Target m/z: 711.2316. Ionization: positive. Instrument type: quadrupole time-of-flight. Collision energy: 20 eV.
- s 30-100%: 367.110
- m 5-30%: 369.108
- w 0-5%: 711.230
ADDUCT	[2M+Na]+
FORMULA	C15H21FN2O4S
RDBE	6
